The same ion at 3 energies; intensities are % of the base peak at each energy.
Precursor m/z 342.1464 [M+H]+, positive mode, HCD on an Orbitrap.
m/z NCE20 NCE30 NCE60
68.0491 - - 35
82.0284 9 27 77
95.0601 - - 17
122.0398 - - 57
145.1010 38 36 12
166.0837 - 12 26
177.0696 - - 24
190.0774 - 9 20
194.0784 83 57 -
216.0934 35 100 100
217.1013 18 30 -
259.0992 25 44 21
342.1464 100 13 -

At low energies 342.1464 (C16H17FN7O+) dominates the spectrum; 216.0934 (C12H11FN3+) does so at high energies.
{"formula": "C16H16FN7O", "smiles": "Cn1nncc1C(=O)NC1CCc2nnc(-c3ccc(F)cc3)n2C1"}
